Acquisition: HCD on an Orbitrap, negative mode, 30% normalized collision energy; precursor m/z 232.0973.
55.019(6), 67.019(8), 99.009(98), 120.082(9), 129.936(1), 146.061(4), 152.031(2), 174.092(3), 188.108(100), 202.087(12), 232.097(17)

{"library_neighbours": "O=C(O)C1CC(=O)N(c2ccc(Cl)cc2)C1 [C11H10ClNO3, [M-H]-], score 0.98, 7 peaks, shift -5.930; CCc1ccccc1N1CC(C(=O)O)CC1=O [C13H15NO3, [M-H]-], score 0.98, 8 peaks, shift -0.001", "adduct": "[M-H]-", "neutral_mass": "233.1052", "formula": "C13H15NO3", "fragments": "202.087 C12H12NO2-; 188.108 C12H14NO-; 99.009 C4H3O3-", "smiles": "Cc1ccc(N2CC(C(=O)O)CC2=O)cc1C"}
